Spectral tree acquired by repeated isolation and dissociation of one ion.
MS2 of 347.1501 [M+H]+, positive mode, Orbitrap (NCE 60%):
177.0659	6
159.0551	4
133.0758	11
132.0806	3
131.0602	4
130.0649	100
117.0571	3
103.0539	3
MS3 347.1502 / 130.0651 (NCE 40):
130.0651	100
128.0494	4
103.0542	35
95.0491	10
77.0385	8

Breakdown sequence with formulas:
C20H19N4O2+, minus C11H11N3O2 gives C9H8N+
Predicted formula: C20H18N4O2. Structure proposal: c1cccc2c(CC(=O)Nc3ccc4[nH]c(C(=O)NC)cc4c3)c[nH]c12.
